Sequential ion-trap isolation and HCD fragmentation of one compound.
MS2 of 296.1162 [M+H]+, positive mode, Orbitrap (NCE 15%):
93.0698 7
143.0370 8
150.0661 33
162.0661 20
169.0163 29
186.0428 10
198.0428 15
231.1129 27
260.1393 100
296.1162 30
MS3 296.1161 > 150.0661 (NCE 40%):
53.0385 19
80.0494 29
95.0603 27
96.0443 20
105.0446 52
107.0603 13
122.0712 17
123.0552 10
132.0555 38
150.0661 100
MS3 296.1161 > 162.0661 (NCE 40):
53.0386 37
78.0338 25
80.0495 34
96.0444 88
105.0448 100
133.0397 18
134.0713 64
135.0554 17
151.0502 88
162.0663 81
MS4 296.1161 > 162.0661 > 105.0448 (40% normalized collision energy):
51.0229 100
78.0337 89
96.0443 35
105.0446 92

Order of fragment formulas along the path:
C14H19ClN3O2+ -(C7H11ClO)-> C7H8N3O+
C14H19ClN3O2+ -(C6H11ClO)-> C8H8N3O+ -(C2H3NO)-> C6H5N2+
FORMULA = C14H18ClN3O2
SMILES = Cc1c(Cl)cncc1NC(=O)N1CCC12CCOCC2
